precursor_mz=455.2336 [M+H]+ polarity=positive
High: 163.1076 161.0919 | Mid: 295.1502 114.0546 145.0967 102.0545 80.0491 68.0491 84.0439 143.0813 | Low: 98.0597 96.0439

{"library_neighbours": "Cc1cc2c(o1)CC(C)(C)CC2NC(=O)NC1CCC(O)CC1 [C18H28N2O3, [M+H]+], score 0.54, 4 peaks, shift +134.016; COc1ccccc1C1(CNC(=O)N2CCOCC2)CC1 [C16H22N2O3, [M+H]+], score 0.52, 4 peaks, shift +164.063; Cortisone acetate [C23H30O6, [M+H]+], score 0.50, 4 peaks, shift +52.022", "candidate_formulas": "C17H34N4O10 (-2.6 ppm), C21H40ClO6P (+2.7 ppm), C23H32F2N2O5 (-3.5 ppm); 73 CHNOPSFCl formulas within 5 ppm", "formula": "C17H34N4O10", "fragments": "295.1502 C11H23N2O7+; 163.1076 C6H15N2O3+; 161.0919 C6H13N2O3+; 145.0967 C6H13N2O2+; 114.0546 C5H8NO2+; 102.0545 C4H8NO2+; 80.0491 C5H6N+; 68.0491 C4H6N+", "class": "Carbohydrates and carbohydrate conjugates", "np_class": "Carbohydrates; Polyols", "smiles": "C1(O)C(N)C(OC2C(N)CC(N)C(O)C2OC2OC(CO)C(O)C2O)OC(CN)C1O", "name": "ribostamycin", "main_genus": "Streptomyces", "instrument": "Orbitrap ID-X", "collision_energy": "stepped or merged NCE 20/30/60"}
